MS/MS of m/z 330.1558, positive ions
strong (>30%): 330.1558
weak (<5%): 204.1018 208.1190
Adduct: [M+H]+
Neutral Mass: 329.1488
Candidate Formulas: C14H21F2N5S (-0.2 ppm), C16H27NO2S2 (+0.6 ppm), C16H19N5O3 (-0.8 ppm); 20 CHNOPSFCl formulas within 5 ppm
Formula: C16H19N5O3
Precursor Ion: C16H20N5O3+
Smiles: Nc1nc(N2CCOCC2)nc(N)c1Cc1ccc2c(c1)OCO2
Name: 6-amino-5-(1,3-benzodioxol-5-ylmethyl)-2-(4-morpholinyl)-4-pyrimidinylamine
Instrument: Orbitrap ID-X
Collision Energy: NCE 20%
